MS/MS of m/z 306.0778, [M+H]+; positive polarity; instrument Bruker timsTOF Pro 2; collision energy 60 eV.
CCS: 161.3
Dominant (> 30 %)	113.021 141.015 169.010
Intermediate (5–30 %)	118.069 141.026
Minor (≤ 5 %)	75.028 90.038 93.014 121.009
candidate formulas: C16H16FNS2 (-1.0 ppm), C13H14F3NO2S (+2.6 ppm), C10H22Cl2NO3P (-3.0 ppm), C11H11N7O2S (+3.4 ppm), C8H17FNO8P (+9.6 ppm); 58 CHNOPSFCl formulas within 10 ppm
formula: C13H14F3NO2S
fragments: 118.069 C5H12NS+; 90.038 C3H8NS+
groups: amide; phenol; thioether; benzene ring; trifluoromethyl
smiles: O=C(c1cccc(C(F)(F)F)c1O)N1CCCSCC1
name: 2-(1,4-thiazepane-4-carbonyl)-6-(trifluoromethyl)phenol
